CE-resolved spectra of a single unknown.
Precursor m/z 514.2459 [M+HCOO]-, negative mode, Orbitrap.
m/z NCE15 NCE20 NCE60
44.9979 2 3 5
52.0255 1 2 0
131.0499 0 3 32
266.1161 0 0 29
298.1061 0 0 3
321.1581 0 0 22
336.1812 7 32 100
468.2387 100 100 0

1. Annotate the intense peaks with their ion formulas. 468.2387 C28H30N5O2-; 131.0499 C9H7O-
2. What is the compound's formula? C28H31N5O2
3. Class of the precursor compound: Organoheterocyclic compounds > Pyrrolopyrimidines
4. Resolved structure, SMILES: CC1(C)C(=O)N(C2CCc3c(O)cccc32)c2nc(Nc3cccc(CN4CCCC4)c3)ncc21
